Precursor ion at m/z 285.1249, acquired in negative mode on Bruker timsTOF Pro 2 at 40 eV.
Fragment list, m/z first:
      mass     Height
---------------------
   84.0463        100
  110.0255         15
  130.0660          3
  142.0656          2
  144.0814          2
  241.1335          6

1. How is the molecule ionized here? [M-H]-
2. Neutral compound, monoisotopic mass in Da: 286.1317
3. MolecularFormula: C16H18N2O3
4. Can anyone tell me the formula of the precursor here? C16H17N2O3-
5. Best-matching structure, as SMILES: Cc1cccc2[nH]cc(CCNC(=O)C3CC3C(=O)O)c12
